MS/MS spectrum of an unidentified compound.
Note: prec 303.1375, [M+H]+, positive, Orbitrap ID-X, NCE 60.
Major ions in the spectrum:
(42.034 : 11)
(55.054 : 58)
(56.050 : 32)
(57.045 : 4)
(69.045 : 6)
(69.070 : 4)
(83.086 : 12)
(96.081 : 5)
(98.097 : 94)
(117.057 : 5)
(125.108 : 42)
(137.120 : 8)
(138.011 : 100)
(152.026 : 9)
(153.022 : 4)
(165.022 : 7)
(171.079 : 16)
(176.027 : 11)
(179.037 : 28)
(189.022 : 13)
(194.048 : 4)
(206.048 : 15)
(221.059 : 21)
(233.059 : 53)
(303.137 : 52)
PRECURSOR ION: C16H20ClN4+
FRAGMENTS: 233.059 C11H10ClN4+, 221.059 C10H10ClN4+, 206.048 C10H9ClN3+, 189.022 C10H6ClN2+, 171.079 C10H9N3+, 98.097 C6H12N+, 56.050 C3H6N+, 55.054 C4H7+
FORMULA: C16H19ClN4
SMILES: Cc1nnc(-c2cccc(Cl)c2)nc1N1CCC(C)CC1
